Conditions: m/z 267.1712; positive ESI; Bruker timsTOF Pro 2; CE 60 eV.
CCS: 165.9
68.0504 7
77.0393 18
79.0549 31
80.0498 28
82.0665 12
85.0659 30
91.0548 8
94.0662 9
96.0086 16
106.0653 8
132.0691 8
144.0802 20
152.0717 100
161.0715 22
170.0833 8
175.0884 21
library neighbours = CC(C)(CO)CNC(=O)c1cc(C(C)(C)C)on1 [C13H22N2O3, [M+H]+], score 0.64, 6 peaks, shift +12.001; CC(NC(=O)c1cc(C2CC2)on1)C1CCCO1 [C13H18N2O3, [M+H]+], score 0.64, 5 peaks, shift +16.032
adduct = [M+H]+
formula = C14H22N2O3
fragments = 175.0884 C10H11N2O+; 161.0715 C9H9N2O+; 152.0717 C8H10NO2+; 85.0659 C5H9O+; 80.0498 C5H6N+
rdbe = 5
smiles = COC1CC(N(C)C(=O)c2cc(C(C)(C)C)on2)C1
name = 5-tert-butyl-N-methyl-N-[(1s,3s)-3-methoxycyclobutyl]-1,2-oxazole-3-carboxamide
